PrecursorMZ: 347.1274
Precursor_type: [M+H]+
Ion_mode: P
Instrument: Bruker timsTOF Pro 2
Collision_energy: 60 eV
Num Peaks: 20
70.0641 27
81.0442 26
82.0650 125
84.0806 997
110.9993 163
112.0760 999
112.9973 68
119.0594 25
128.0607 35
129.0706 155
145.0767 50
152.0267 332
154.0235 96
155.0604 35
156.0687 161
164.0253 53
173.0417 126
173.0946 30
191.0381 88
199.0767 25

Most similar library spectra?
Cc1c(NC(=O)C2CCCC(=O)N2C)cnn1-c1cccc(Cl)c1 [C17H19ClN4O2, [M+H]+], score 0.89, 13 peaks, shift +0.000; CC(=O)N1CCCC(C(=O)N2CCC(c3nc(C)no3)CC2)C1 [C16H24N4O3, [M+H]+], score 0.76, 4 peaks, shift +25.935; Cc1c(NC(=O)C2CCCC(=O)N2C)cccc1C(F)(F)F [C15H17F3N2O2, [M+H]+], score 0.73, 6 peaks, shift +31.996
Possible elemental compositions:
C14H28ClFO2S2 (-0.6 ppm), C17H19ClN4O2 (+1.4 ppm), C14H20ClFN4O3 (-1.9 ppm), C16H24Cl2N2O2 (-3.9 ppm), C10H18N8O4S (+8.5 ppm); 88 CHNOPSFCl formulas within 10 ppm
Chemical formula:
C17H19ClN4O2
RDB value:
10
Compound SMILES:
Cc1c(NC(=O)C2CCCC(=O)N2C)cnn1-c1ccc(Cl)cc1
